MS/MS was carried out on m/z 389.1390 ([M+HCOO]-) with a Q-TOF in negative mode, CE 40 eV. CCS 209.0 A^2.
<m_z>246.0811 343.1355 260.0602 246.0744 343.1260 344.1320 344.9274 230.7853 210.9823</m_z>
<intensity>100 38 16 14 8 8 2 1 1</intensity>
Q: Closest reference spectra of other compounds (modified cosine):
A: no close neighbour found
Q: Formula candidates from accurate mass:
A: C18H21ClN4O (+1.2 ppm), C23H20O3 (-1.3 ppm), C10H22ClFN6O4 (+9.6 ppm); 70 CHNOPSFCl formulas within 10 ppm
Q: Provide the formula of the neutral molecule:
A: C18H21ClN4O
Q: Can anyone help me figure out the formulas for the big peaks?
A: 343.1355 C18H20ClN4O-; 260.0602 C13H11ClN3O-; 246.0811 C13H13ClN3-
Q: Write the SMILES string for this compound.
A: O=C(NCC1CC1)C1CCCN(c2ccc3cc(Cl)cnc3n2)C1
